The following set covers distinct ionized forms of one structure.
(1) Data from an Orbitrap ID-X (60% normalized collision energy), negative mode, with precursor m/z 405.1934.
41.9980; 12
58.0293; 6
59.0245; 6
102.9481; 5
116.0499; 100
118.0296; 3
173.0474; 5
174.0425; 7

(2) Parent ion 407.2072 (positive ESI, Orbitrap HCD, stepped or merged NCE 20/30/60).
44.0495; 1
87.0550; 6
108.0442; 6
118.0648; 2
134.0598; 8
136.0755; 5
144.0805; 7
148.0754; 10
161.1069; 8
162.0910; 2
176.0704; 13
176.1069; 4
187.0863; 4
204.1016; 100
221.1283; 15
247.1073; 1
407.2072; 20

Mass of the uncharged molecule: 406.2007 from 405.1934 as [M-H]-; 406.1999 from 407.2072 as [M+H]+.
Give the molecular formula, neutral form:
C23H26N4O3
Product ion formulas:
from the [M-H]- precursor, 118.0296 C7H4NO-, 116.0499 C8H6N-, 59.0245 CH3N2O-, 58.0293 C2H4NO-, 41.9980 CNO-
Annotation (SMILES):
CCOc1ccc(N2CC(NC(=O)NCCn3ccc4ccccc43)CC2=O)cc1
